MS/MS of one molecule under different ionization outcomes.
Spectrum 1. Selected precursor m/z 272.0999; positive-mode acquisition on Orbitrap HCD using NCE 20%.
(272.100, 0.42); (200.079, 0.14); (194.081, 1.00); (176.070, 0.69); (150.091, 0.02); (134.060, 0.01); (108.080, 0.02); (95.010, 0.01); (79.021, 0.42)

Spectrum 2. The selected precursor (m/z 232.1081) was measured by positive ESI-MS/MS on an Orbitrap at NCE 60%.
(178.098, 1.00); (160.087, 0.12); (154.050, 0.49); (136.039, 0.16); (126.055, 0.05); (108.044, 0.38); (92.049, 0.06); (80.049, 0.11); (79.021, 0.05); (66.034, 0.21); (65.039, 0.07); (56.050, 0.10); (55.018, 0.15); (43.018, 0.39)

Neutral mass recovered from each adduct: 249.1107 from 272.0999 as [M+Na]+; 249.1114 from 232.1081 as [M+H-H2O]+.
Predicted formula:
C12H15N3O3
Major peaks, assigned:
from the [M+H-H2O]+ precursor, 178.098 C9H12N3O+; 160.087 C9H10N3+; 55.018 C3H3O+; 43.018 C2H3O+
Proposed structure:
Cc1cc(=O)n(CCC(=O)O)c2nn(C)c(C)c12
